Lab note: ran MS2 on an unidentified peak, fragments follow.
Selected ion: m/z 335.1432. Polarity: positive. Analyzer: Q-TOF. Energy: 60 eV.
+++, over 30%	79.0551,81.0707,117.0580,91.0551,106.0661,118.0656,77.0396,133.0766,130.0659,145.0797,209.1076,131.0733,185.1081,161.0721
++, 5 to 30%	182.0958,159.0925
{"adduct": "[M+H]+", "formula": "C17H22N2O3S", "smiles": "Cc1ccc(NC(=O)C2(C)CC(=C)C2)cc1N1CCCS1(=O)=O", "name": "N-[3-(1,1-dioxo-1lambda6,2-thiazolidin-2-yl)-4-methylphenyl]-1-methyl-3-methylidenecyclobutane-1-carboxamide"}
